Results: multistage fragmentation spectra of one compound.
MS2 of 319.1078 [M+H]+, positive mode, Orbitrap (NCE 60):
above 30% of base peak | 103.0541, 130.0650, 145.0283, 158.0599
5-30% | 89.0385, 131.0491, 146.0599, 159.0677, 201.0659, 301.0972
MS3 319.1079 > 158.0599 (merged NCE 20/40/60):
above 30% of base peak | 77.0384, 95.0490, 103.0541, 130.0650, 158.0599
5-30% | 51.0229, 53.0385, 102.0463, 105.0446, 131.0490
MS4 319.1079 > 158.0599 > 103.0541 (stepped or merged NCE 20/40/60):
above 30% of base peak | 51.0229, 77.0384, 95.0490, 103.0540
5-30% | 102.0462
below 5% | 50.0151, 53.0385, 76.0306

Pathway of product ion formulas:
C19H15N2O3+ -(C9H7NO2)-> C10H8NO+ -(C2HNO)-> C8H7+
FORMULA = C19H14N2O3
SMILES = O=C(NCc1cncc(-c2ccoc2)c1)c1cc2ccccc2o1
